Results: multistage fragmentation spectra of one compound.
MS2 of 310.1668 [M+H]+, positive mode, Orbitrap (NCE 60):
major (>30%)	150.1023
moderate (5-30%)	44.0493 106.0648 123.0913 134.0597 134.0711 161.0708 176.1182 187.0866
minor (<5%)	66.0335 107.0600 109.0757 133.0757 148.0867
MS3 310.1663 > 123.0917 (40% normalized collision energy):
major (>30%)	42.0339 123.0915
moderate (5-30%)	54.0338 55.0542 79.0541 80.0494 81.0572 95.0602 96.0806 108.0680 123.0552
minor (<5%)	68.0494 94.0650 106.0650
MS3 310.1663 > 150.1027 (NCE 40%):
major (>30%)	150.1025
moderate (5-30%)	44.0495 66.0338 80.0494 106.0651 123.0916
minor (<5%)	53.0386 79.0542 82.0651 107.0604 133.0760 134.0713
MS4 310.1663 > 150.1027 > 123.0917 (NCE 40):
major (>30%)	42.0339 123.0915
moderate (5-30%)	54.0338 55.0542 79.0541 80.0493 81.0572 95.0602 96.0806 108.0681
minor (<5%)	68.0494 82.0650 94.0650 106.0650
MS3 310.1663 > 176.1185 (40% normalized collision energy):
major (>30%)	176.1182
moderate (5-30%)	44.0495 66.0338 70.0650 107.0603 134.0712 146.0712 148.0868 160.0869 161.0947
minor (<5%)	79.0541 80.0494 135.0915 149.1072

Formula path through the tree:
C17H20N5O+ -(C9H8N2O)-> C8H12N3+ -(CHN)-> C7H11N2+
C17H20N5O+ -(C7H6N2O)-> C10H14N3+
Q: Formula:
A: C17H19N5O
Q: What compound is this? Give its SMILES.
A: Cc1ncnc(N2CCN(c3nc4ccccc4o3)CC2)c1C
